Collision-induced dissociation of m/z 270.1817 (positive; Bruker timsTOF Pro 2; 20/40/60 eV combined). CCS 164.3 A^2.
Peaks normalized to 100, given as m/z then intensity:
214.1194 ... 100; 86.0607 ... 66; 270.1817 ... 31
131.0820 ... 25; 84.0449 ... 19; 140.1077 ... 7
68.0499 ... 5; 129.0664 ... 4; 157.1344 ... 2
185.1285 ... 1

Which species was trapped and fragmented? [M+H]+. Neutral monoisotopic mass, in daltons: 269.1739. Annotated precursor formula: C13H24N3O3+. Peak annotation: 214.1194 C9H16N3O3+, 140.1077 C8H14NO+, 131.0820 C5H11N2O2+, 129.0664 C5H9N2O2+, 86.0607 C4H8NO+, 84.0449 C4H6NO+, 68.0499 C4H6N+. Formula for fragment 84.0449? C4H6NO+. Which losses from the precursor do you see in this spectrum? C4H8 (butene) to 214.1194. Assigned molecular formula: C13H23N3O3. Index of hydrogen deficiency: 4. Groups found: amide, lactam, alcohol, secondary amine, pyrrolidine. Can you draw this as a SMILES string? CC(C)(C)N1CC(NC(=O)C2CC(O)CN2)CC1=O. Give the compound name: N-(1-tert-butyl-5-oxopyrrolidin-3-yl)-4-hydroxypyrrolidine-2-carboxamide.
